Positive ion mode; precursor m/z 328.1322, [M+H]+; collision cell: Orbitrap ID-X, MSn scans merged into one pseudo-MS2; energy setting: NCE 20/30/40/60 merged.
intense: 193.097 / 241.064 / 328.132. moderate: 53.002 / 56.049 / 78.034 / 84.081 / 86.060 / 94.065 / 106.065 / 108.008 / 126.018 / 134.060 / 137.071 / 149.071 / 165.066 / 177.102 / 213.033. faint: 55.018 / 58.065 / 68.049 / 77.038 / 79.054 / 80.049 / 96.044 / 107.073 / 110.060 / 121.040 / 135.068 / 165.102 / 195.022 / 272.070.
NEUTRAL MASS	327.1253
CANDIDATE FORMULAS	C14H21N3O4S (-1.1 ppm), C11H19F2N3O6 (+2.2 ppm), C14H18F5NO2 (-2.6 ppm), C22H17NO2 (-3.1 ppm), C16H22ClNO4 (+3.6 ppm); 24 CHNOPSFCl formulas within 5 ppm
FORMULA	C14H21N3O4S
NEUTRAL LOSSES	C4H9NO (morpholine) to 241.064
SMILES	CCN1CCCn2cc(S(=O)(=O)N3CCOCC3)cc2C1=O
NAME	2-ETHYL-8-(MORPHOLINE-4-SULFONYL)-1H,2H,3H,4H,5H-PYRROLO[1,2-A][1,4]DIAZEPIN-1-ONE
